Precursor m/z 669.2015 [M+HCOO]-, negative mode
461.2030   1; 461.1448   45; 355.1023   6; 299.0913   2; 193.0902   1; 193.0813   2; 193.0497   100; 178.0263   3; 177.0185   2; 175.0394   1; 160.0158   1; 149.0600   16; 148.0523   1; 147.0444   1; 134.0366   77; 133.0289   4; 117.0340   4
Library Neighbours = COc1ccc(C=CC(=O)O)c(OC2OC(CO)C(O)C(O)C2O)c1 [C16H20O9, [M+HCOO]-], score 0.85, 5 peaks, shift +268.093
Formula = C29H36O15
Fragments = 461.1448 C23H25O10-; 193.0497 C10H9O4-; 134.0366 C8H6O2-
Groups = ester; alcohol; methoxy; glycoside; benzene ring
Name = Bletilloside A
Smiles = c1c(C=CC(=O)OCc2ccc(OC3OC(CO)C(O)C(O)C3O)cc2)ccc(OC2OC(CO)C(O)C(O)C2O)c1OC
Instrument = Orbitrap ID-X
Collision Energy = NCE 15/20/60 merged
